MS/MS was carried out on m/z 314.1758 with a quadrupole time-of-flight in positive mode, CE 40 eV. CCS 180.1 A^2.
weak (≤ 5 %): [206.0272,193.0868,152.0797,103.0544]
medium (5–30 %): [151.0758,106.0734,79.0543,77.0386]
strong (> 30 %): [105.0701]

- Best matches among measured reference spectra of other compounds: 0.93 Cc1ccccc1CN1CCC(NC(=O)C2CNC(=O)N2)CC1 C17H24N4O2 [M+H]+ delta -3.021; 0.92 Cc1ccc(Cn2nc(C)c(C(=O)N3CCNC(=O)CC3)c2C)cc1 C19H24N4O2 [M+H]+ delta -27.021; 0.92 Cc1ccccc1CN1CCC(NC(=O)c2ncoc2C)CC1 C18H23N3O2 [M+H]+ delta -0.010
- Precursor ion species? [M+H]+
- Molecular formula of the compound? C19H23NO3
- In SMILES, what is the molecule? c1(OC)cc(CCC(=O)NCc2ccc(C)cc2)ccc1OC
- What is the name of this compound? 3-(3,4-dimethoxyphenyl)-N-[(4-methylphenyl)methyl]propanamide
